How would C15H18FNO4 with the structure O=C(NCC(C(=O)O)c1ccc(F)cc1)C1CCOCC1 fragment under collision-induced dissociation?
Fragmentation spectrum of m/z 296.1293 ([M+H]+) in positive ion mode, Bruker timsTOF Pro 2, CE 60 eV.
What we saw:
{65.0386/12 C5H5+|67.0540/34 C5H7+|75.0228/10 C6H3+|77.0379/3 C6H5+|85.0644/21 C5H9O+|91.0517/3|91.0551/8|95.0295/7 C6H4F+|97.0453/25 C6H6F+|101.0390/89 C8H5+|109.0449/15 C7H6F+|111.0588/2 C7H8F+|118.0655/26 C8H8N+|121.0451/100 C8H6F+|125.0403/11 C7H6FO+|129.0436/4 C5H7NO3+|135.0622/2 C9H8F+|138.0712/46 C8H9FN+}
Collision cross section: 163.0
